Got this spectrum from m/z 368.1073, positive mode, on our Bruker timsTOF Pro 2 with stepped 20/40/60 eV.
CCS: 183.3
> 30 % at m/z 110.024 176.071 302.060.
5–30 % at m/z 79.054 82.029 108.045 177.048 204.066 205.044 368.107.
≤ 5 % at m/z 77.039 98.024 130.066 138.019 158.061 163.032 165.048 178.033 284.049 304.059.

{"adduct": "[M+H]+", "formula": "C19H17N3O3S", "smiles": "N#Cc1c(NC(=O)CN2C(=O)C3C4C=CC(C4)C3C2=O)sc2c1CCC2"}
